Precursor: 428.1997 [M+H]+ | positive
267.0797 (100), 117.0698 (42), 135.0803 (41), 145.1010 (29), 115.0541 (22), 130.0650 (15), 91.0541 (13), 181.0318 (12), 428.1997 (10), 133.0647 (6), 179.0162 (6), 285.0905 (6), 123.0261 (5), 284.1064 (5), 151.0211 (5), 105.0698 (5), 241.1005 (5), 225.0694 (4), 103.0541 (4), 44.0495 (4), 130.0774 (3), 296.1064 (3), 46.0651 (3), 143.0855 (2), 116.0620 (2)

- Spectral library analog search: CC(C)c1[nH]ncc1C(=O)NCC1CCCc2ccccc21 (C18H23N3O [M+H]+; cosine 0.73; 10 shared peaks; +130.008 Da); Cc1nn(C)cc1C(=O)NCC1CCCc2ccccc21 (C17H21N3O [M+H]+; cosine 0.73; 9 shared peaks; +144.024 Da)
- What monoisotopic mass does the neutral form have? 427.1930
- Formulas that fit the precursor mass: C15H33N5O5S2 (+0.3 ppm), C22H31ClFNO4 (-0.3 ppm), C23H29N3O3S (-1.3 ppm), C21H23F2N7O (-1.9 ppm), C23H27ClFN5 (-3.5 ppm); 62 CHNOPSFCl formulas within 5 ppm
- Molecular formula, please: C23H29N3O3S
- What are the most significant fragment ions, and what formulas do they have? 267.0797 C12H15N2O3S+; 181.0318 C9H9O2S+; 179.0162 C9H7O2S+; 145.1010 C11H13+; 130.0650 C9H8N+; 117.0698 C9H9+; 115.0541 C9H7+; 91.0541 C7H7+
- SMILES: C1Cc2c(cccc2S(=O)(=O)N(C)C)CN1C(=O)NCC1(Cc2ccccc2)CC1
- Instrument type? Orbitrap ID-X
- Collision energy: stepped or merged NCE 20/30/60
